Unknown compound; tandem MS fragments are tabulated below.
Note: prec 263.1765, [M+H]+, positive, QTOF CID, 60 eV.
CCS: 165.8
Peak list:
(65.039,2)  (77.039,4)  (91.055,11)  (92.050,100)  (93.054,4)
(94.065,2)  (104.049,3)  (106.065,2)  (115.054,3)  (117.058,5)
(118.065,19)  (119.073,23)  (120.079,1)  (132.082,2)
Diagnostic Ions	77.039 = phenyl
Formula	C15H22N2O2
Groups	amide, alcohol, aniline nitrogen, benzene ring
Smiles	CC(C)Nc1cccc(C(=O)N(CCO)C2CC2)c1
